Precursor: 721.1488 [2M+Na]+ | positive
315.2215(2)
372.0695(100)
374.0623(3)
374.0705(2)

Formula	C14H17F2NO5S
Instrument	Bruker timsTOF Pro 2
Collision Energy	40 eV
Ccs	256.3
